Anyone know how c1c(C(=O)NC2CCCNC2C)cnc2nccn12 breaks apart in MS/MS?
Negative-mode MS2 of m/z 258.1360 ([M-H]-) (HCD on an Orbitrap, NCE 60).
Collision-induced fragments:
<ions>
<Peak mz="41.9983" RelativeIntensity="22"/>
<Peak mz="91.0302" RelativeIntensity="88"/>
<Peak mz="92.0255" RelativeIntensity="956"/>
<Peak mz="118.0413" RelativeIntensity="1000"/>
</ions>
